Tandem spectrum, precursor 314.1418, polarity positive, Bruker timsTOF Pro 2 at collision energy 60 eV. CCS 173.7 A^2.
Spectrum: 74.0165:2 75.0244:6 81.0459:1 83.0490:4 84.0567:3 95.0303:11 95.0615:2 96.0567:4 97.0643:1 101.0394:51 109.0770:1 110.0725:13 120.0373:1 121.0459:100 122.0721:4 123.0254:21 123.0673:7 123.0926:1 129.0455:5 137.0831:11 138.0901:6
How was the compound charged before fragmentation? [M+H]+. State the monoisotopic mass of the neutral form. 313.1339. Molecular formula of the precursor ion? C16H17FN5O+. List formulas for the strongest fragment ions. 95.0303 C6H4F+. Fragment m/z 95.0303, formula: C6H4F+. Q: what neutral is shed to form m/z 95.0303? C10H13N5O. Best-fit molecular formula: C16H16FN5O. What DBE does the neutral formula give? 11. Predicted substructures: tertiary amine, benzene ring, aryl fluoride. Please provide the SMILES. Cc1nnc2n1CCN(Cc1ncc(-c3ccc(F)cc3)o1)C2.
